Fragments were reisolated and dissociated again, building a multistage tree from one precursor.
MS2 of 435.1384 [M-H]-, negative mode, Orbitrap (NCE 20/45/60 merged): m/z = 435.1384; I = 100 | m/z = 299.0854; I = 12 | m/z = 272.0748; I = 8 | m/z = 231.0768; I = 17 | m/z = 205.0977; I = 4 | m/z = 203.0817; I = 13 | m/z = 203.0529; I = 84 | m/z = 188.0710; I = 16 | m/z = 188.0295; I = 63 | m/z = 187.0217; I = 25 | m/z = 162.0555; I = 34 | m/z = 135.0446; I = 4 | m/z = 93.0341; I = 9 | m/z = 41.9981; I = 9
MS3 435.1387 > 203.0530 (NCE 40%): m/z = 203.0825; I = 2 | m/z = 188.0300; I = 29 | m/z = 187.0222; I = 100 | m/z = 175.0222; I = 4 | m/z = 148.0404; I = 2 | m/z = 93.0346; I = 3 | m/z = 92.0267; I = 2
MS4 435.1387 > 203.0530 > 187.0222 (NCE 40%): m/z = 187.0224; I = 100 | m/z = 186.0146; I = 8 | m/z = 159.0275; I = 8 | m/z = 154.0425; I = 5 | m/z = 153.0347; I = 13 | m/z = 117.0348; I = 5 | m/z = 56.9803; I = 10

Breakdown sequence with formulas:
C24H23N2O4S- -(C12H12N2O3)-> C12H11OS- -(CH4)-> C11H7OS-
Formula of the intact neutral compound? C24H24N2O4S
What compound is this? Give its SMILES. COc1ccc(-c2cc(C(=O)N3CCN(C(=O)c4cccc(O)c4)CC3)sc2C)cc1
